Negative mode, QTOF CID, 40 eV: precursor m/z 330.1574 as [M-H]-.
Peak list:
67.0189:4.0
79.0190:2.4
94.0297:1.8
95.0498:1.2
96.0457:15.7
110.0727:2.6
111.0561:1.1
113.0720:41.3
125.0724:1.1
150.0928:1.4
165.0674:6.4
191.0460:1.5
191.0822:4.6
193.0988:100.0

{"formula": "C16H21N5O3", "rdbe": "9", "groups": "amide; urea; pyrrolidine; furan; pyrazole", "name": "N1-(1,3-dimethyl-1H-pyrazol-5-yl)-N2-[(furan-2-yl)methyl]pyrrolidine-1,2-dicarboxamide", "smiles": "Cc1cc(NC(=O)N2CCCC2C(=O)NCc2ccco2)n(C)n1"}
